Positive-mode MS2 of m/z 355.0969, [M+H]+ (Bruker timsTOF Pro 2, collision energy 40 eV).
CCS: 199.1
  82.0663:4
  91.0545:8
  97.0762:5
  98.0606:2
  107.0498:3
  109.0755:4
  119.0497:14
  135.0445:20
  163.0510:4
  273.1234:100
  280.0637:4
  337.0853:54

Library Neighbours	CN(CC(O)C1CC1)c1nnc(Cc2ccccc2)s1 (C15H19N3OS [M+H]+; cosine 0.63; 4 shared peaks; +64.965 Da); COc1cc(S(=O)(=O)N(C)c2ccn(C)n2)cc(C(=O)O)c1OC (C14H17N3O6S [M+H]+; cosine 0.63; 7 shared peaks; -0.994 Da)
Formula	C15H18N2O6S
Fragments	337.0853 C15H17N2O5S+, 280.0637 C13H14NO4S+, 135.0445 C8H7O2+, 119.0497 C8H7O+, 109.0755 C6H9N2+, 97.0762 C5H9N2+, 91.0545 C7H7+, 82.0663 C5H8N+
Neutral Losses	H2O (water) to 337.0853
Smiles	Cc1cc(S(=O)(=O)N2CCC3OCC(=O)NC3C2)ccc1C(=O)O
Name	rac-4-{[(4aR,8aR)-3-oxo-octahydro-2H-pyrido[4,3-b][1,4]oxazin-6-yl]sulfonyl}-2-methylbenzoic acid
